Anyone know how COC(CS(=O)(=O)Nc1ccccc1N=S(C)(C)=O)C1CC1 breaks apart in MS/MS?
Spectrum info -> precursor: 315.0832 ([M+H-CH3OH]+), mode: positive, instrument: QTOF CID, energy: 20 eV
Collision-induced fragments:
184.0672 100, 237.0694 62, 173.1083 43, 132.0679 21, 107.0612 6, 119.0613 6, 106.0522 5, 185.0746 5, 158.0815 4, 183.0582 4
